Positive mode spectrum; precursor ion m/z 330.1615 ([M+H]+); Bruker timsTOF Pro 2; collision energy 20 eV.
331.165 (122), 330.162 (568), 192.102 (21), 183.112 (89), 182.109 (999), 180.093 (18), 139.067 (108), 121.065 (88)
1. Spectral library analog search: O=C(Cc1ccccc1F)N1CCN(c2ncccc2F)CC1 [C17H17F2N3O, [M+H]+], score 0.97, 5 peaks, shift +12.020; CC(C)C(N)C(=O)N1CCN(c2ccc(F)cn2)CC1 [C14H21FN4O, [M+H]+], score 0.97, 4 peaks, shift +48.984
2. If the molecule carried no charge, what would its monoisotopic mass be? 329.1540
3. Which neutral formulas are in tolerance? C18H20FN3O2 (+0.8 ppm), C10H27N5O3S2 (-4.0 ppm), C10H19N9O4 (-5.4 ppm), C14H26ClF2NO3 (-8.2 ppm); 39 CHNOPSFCl formulas within 10 ppm
4. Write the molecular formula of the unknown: C18H20FN3O2
5. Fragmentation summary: 182.109 C9H13FN3+, 139.067 C7H8FN2+, 121.065 C8H9O+
6. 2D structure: COc1cccc(CC(=O)N2CCN(c3ncccc3F)CC2)c1
